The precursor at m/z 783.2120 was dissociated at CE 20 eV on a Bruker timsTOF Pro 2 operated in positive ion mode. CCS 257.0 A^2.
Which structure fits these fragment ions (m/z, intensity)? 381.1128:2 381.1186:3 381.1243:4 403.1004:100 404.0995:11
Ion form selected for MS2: [2M+Na]+
Formula: C17H15F3N4O3
double_bond_equivalents: 11
